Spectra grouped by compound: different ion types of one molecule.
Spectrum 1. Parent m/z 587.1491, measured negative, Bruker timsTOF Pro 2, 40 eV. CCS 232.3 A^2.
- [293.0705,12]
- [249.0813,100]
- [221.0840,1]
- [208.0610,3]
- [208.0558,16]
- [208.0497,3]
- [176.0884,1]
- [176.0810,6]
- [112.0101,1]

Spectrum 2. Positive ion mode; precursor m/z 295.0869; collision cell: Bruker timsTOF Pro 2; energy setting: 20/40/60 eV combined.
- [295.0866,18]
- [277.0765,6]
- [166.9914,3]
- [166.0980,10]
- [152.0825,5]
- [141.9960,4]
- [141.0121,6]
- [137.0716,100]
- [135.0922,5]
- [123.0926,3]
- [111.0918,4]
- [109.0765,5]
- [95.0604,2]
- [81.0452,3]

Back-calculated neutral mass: 294.0782 from 587.1491 as [2M-H]-, 294.0796 from 295.0869 as [M+H]+.
- State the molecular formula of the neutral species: C12H14N4O3S
- Write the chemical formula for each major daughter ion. from the [M+H]+ precursor, 277.0765 C12H13N4O2S+; 166.0980 C8H12N3O+; 141.0121 C5H5N2OS+; 137.0716 C7H9N2O+; 109.0765 C6H9N2+
- Please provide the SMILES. CCc1cc(C(=O)NCc2nc(C(=O)O)cs2)n(C)n1
- Substance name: 2-{[(3-ethyl-1-methyl-1H-pyrazol-5-yl)formamido]methyl}-1,3-thiazole-4-carboxylic acid
